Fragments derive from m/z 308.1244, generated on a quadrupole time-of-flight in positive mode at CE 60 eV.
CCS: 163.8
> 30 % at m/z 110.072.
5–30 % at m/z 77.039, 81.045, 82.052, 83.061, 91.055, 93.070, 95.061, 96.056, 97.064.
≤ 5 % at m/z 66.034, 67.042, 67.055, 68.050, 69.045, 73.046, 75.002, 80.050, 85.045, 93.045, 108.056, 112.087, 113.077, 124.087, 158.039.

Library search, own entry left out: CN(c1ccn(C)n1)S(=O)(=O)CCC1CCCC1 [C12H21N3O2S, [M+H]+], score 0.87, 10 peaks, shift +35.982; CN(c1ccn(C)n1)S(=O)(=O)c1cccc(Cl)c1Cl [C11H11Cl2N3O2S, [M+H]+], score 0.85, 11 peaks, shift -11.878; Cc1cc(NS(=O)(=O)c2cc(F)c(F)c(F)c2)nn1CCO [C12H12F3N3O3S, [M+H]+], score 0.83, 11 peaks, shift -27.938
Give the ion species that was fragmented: [M+H]+
Q: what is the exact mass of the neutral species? 307.1166
Give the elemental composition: C12H19F2N3O2S
Write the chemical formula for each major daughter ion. 112.087 C5H10N3+, 93.045 C5H5N2+, 83.061 C4H7N2+, 82.052 C4H6N2+, 81.045 C4H5N2+, 77.039 C6H5+
Resolved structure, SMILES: N(C)(c1ccn(C)n1)S(=O)(=O)CC1CCCCC1(F)F
